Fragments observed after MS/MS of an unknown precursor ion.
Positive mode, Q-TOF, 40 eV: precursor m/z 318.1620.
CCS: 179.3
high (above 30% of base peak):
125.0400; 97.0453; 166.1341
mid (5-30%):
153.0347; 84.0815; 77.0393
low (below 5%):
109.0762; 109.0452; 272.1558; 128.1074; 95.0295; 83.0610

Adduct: [M+H]+
Formula: C17H20FN3O2
Groups: carboxylic acid; tertiary amine; benzene ring; piperidine; pyrazole; aryl fluoride
Smiles: Cn1nccc1C1CCN(C(C(=O)O)c2ccc(F)cc2)CC1
Name: 2-(4-fluorophenyl)-2-[4-(1-methyl-1H-pyrazol-5-yl)piperidin-1-yl]acetic acid
